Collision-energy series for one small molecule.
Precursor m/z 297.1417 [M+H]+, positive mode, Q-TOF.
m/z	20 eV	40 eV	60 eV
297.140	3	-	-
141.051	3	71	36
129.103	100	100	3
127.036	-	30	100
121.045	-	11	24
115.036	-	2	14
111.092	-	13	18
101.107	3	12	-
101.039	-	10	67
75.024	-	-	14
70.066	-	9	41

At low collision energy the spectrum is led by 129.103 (C6H13N2O+); at high energy, 127.036 (C7H5F2+) takes over.
1. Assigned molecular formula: C15H18F2N2O2
2. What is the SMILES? O=C(CCc1ccc(F)c(F)c1)N(C)C1CCN(C)C1=O
